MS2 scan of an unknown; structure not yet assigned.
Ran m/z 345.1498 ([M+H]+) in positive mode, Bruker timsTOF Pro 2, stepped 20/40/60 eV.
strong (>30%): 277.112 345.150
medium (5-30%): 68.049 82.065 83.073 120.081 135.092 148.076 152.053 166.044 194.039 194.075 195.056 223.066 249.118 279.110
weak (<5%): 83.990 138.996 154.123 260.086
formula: C16H20N6OS
smiles: c1cnn(CC2CCCN2Cc2cc(=O)n3nc(CC)sc3n2)c1
